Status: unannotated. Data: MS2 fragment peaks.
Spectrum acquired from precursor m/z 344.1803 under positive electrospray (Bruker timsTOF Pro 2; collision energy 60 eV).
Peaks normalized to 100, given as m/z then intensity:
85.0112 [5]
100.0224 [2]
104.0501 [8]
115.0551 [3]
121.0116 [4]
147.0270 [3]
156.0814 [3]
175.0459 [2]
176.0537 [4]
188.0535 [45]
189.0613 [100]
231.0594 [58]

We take [M+H]+, so the intact neutral weighs 344.1803 - 1.0073 = 343.1730 Da.
43 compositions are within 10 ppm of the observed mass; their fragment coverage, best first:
C19H25N3OS +3.5 ppm, 100%
C12H22FN9S +8.0 ppm, 100%
C11H21N9O4 +4.0 ppm, 96%
C16H23F2N3O3 +6.6 ppm, 94%
C9H23F2N9OS +4.6 ppm, 92%
Coverage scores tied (C19H25N3OS, C12H22FN9S); formula set to C19H25N3OS (+3.5 ppm, RDBE 9).
What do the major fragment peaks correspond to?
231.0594 C12H11N2OS+, loss of C7H15N
189.0613 C11H11NS+, loss of C8H15N2O
188.0535 C11H10NS+, loss of C8H16N2O
176.0537 C10H10NS+, loss of C9H16N2O
104.0501 C7H6N+, loss of C12H20N2OS
Fragments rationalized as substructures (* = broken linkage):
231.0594 *C(=O)NCc1sc(-c2ccccc2)nc1C
189.0613 *Cc1sc(-c2ccccc2)nc1C
188.0535 *Cc1sc(-c2ccccc2)nc1C
176.0537 *c1sc(-c2ccccc2)nc1C
This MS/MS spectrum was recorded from Cc1nc(-c2ccccc2)sc1CNC(=O)N(C)C1CCCCC1, which has the formula C19H25N3OS.
